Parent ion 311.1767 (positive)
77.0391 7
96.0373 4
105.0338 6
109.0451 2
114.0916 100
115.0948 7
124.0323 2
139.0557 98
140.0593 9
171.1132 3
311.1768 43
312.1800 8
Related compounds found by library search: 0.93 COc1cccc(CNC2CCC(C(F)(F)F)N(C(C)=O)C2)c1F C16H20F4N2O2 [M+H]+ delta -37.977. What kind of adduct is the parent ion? [M+H]+. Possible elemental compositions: C16H23FN2O3 (+0.5 ppm), C14H25F3N2S (+1.2 ppm), C15H28ClFO3 (-5.4 ppm), C11H26N4O4S (+6.3 ppm); 25 CHNOPSFCl formulas within 10 ppm. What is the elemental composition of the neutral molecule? C16H23FN2O3. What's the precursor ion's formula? C16H24FN2O3+. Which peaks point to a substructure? 109.0451 = fluorobenzyl; 77.0391 = phenyl. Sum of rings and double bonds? 6. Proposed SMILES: COc1ccc(CN(C)C(=O)CN2CCOCC2C)cc1F. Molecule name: N-[(3-fluoro-4-methoxyphenyl)methyl]-N-methyl-2-[(3S)-3-methylmorpholin-4-yl]acetamide. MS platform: Bruker timsTOF Pro 2. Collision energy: stepped 20/40/60 eV. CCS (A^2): 174.5.
